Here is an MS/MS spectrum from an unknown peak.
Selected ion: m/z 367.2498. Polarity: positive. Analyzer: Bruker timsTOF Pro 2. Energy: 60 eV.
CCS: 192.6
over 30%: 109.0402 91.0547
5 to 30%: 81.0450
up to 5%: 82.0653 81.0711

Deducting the [M+H]+ adduct from the precursor gives 367.2498 - 1.0073 = 366.2425 Da.
Mass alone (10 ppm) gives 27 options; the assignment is C22H30N4O, error +1.5 ppm, RDBE 10.
Interpretation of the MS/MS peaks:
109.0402 C5H5N2O+, loss of C17H26N2
91.0547 C7H7+, loss of C15H24N4O; benzyl/tropylium
81.0450 C4H5N2+, loss of C18H26N2O
Output: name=1-benzyl-4-[3,3-dimethyl-1-(2-methyl-1H-imidazole-4-carbonyl)azetidin-2-yl]piperidine; formula=C22H30N4O; smiles=Cc1nc(C(=O)N2CC(C)(C)C2C2CCN(Cc3ccccc3)CC2)c[nH]1
